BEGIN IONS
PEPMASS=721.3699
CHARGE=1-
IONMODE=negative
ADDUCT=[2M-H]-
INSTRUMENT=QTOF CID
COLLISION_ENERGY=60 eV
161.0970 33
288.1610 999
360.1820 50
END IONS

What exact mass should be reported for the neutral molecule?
361.1889
MolecularFormula:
C20H27NO5
SMILES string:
O1CCC(N(CCC(=O)O)C(=O)c2cccc(OC3CCCC3)c2)CC1
